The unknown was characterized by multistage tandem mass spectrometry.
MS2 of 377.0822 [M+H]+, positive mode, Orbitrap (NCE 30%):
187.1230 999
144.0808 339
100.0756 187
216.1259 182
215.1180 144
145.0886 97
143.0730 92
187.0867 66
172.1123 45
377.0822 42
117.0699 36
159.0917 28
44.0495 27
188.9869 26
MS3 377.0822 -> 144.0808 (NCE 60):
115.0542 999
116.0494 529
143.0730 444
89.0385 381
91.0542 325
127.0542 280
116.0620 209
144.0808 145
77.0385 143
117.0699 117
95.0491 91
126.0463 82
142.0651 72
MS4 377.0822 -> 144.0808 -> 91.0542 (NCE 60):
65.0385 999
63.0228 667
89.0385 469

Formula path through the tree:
C19H19Cl2N2O2+ -(C9H9Cl2NO2)-> C10H10N+ -(C3H3N)-> C7H7+
formula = C19H18Cl2N2O2
smiles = CC(Oc1ccc(Cl)cc1Cl)C(=O)NN=C1CCCc2ccccc21
